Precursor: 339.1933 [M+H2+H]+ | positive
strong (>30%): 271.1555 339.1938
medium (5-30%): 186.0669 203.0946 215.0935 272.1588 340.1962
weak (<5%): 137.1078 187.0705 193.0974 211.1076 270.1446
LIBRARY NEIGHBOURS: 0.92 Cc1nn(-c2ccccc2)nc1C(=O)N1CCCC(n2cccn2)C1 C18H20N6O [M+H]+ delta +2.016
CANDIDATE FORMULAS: C18H20N6O (+1.5 ppm), C15H21FN6O2 (-1.9 ppm), C10H24N8O3S (+3.5 ppm), C17H27F3OS (-9.2 ppm); 41 CHNOPSFCl formulas within 10 ppm
FORMULA: C18H20N6O
FRAGMENTS: 271.1555 C15H19N4O+; 215.0935 C11H11N4O+; 186.0669 C10H8N3O+
RDBE: 12
GROUPS: amide, benzene ring, piperidine, pyrazole
SMILES: Cc1cccc(-n2ncc(C(=O)N3CCCC(n4cccn4)C3)n2)c1
NAME: 1-[2-(3-methylphenyl)-2H-1,2,3-triazole-4-carbonyl]-3-(1H-pyrazol-1-yl)piperidine
INSTRUMENT: Bruker timsTOF Pro 2
COLLISION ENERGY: 20 eV
CCS: 188.1
